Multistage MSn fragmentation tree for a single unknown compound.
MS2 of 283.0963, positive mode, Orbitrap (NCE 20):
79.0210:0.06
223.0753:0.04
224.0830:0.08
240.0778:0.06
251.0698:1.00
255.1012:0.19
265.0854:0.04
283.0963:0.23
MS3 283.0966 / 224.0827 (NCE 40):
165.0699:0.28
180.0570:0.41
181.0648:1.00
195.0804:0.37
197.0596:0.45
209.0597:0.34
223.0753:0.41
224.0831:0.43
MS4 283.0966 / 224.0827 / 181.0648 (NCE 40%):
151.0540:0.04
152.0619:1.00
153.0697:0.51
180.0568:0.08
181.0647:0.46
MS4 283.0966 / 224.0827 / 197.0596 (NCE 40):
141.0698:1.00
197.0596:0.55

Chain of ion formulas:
C17H15O4+, minus C2H3O2 gives C15H12O2+, minus C2H3O gives C13H9O+
C17H15O4+, minus C2H3O2 gives C15H12O2+, minus C2H3 gives C13H9O2+
Adduct	[M+H-H2O]+
Formula	C17H16O5
Smiles	COc1cccc(C(O)C2OC(=O)c3ccccc32)c1OC
